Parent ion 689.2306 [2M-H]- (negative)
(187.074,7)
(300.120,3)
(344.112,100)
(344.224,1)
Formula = C16H18F3NO4
Fragments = 344.112 C16H17F3NO4-; 187.074 C10H10F3-
Name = 4-{2-methyl-2-[3-(trifluoromethyl)phenyl]propanoyl}morpholine-2-carboxylic acid
Smiles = c1ccc(C(F)(F)F)cc1C(C)(C)C(=O)N1CCOC(C(=O)O)C1
Instrument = Bruker timsTOF Pro 2
Collision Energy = 20/40/60 eV combined
Ccs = 245.9
